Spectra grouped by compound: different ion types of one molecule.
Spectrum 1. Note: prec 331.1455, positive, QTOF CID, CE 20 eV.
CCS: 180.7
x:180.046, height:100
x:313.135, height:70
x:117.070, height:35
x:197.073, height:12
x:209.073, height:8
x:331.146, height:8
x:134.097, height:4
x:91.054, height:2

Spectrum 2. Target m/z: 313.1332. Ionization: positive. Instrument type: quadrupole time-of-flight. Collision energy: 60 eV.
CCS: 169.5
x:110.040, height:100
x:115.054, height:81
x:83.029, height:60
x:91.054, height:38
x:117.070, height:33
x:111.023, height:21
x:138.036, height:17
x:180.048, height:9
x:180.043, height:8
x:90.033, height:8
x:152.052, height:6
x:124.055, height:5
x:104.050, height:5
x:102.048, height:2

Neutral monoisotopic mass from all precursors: 330.1382 from 331.1455 as [M+H]+, 330.1365 from 313.1332 as [M+H-H2O]+.
FORMULA: C18H19FN2O3
FRAGMENTS: from the [M+H-H2O]+ precursor, 138.036 C7H5FNO+; 117.070 C9H9+; 115.054 C9H7+; 110.040 C6H5FN+; 91.054 C7H7+
SMILES: CC(=O)Nc1ccc(F)c(C(=O)NCC(O)Cc2ccccc2)c1
